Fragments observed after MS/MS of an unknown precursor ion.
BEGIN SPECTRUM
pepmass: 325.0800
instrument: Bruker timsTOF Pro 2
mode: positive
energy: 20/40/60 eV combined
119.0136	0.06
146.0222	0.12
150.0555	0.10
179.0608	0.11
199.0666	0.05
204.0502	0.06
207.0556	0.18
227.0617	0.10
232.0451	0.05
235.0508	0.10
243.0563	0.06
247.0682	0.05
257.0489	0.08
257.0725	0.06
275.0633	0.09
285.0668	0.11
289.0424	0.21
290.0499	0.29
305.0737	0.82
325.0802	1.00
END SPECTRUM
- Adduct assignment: [M+H]+
- Theoretical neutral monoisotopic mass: 324.0722
- Precursor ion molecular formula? C15H12F3N2O3+
- Major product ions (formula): 305.0737 C15H11F2N2O3+; 290.0499 C14H8F2N2O3+; 289.0424 C14H7F2N2O3+; 285.0668 C15H10FN2O3+; 207.0556 C13H7N2O+; 204.0502 C8H7F3N2O+; 179.0608 C12H7N2+; 146.0222 C6H3F3N+
- Label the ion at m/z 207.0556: C13H7N2O+
- Characteristic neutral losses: FH (hydrogen fluoride) to 305.0737
- Proposed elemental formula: C15H11F3N2O3
- Index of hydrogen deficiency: 10
- Substructure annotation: amide; benzene ring; pyridine; trifluoromethyl
- Write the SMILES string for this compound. CN(C(=O)c1cccnc1C(F)(F)F)c1ccc2c(c1)OCO2
